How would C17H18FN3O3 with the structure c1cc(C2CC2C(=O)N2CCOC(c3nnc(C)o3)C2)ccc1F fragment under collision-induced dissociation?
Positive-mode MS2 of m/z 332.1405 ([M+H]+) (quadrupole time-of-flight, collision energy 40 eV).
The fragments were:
strong (>30%): 135.0610 145.0454 163.0559
medium (5-30%): 85.0395 86.0602 109.0450 115.0546 133.0449 141.0664 170.0931 173.0512 177.0123
